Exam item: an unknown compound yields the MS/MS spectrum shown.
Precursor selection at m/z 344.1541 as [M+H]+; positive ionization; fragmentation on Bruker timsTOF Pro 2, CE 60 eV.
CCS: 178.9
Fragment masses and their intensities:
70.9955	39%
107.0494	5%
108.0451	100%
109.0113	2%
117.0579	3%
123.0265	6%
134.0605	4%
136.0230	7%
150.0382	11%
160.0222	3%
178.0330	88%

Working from [M+H]+: M = 344.1541 - 1.0073 = 343.1468 Da.
Accurate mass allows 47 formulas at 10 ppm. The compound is C17H21N5OS (+0.4 ppm, 10 rings plus double bonds).
Formulas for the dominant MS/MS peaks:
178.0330 C9H8NOS+, loss of C8H14N4
150.0382 C8H8NS+, loss of C9H14N4O
136.0230 C7H6NS+, loss of C10H16N4O
Substructure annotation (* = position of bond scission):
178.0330 *Cc1csc(-c2ccc(C)o2)n1
The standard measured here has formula C17H21N5OS and structure Cc1ccc(-c2nc(CN3CCCC(Cn4cncn4)C3)cs2)o1.
